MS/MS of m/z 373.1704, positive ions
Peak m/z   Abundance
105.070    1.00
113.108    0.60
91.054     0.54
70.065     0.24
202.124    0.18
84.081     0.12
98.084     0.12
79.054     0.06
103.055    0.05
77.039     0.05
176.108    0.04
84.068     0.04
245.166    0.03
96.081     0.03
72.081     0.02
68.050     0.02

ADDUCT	[M+H]+
FORMULA	C19H24N4O2S
PRECURSOR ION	C19H25N4O2S+
FRAGMENTS	202.124 C13H16NO+, 113.108 C6H13N2+, 105.070 C8H9+, 91.054 C7H7+, 70.065 C4H8N+
DIAGNOSTIC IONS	91.054 = benzyl/tropylium, 77.039 = phenyl
RDBE	10
NAME	2-[4-(3-phenylpropanoyl)piperazin-1-yl]-N-(1,3-thiazol-2-yl)propanamide
SMILES	CC(C(=O)Nc1nccs1)N1CCN(C(=O)CCc2ccccc2)CC1
INSTRUMENT	Bruker timsTOF Pro 2
COLLISION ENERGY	60 eV
CCS	180.7
